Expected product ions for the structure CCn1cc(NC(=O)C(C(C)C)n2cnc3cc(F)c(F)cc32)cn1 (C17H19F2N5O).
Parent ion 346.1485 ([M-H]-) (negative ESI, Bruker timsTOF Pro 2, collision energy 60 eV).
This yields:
30-100%: [153.027]
5-30%: [113.015	133.021]
CCS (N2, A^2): 185.7
